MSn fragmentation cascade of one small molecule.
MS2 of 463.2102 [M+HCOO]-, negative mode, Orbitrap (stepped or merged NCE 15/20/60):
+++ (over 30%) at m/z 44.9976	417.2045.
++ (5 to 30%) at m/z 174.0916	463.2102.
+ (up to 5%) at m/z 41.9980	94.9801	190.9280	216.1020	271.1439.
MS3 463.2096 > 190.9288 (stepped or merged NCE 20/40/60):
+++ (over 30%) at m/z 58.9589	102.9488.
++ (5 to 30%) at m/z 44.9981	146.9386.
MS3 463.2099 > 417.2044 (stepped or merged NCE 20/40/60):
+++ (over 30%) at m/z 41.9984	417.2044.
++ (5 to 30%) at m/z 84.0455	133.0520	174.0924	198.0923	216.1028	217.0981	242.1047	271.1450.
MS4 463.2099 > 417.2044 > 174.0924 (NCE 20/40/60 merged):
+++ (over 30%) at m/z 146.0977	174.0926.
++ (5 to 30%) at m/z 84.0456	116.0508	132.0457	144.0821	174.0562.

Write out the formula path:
C24H27N6O4- -(CH2O2)-> C23H25N6O2- -(C12H13N5O)-> C11H12NO-
Which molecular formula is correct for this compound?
C23H26N6O2
Any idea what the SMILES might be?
c1(C)ccc(C(=O)NC2CCN(c3nnc4ccccn34)CC2)cc1N1CCCC1=O
Name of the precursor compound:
4-METHYL-3-(2-OXOPYRROLIDIN-1-YL)-N-(1-{[1,2,4]TRIAZOLO[4,3-A]PYRIDIN-3-YL}PIPERIDIN-4-YL)BENZAMIDE
